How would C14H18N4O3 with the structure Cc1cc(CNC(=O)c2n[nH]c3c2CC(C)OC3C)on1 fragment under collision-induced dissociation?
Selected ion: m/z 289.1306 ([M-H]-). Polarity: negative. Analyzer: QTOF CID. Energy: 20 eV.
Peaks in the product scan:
96.009 ... 69, 107.061 ... 101 C6H7N2-, 149.071 ... 23 C8H9N2O-, 150.067 ... 216 C7H8N3O-, 151.088 ... 111 C8H11N2O-, 162.067 ... 30 C8H8N3O-, 176.083 ... 163 C9H10N3O-, 193.098 ... 29 C10H13N2O2-, 194.093 ... 345 C9H12N3O2-, 204.078 ... 96 C10H10N3O2-, 206.093 ... 100 C10H12N3O2-, 220.109 ... 368, 221.092 ... 60, 233.081 ... 132, 245.104 ... 278 C12H13N4O2-, 248.105 ... 410 C12H14N3O3-, 289.131 ... 999 C14H17N4O3-
Collision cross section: 174.7
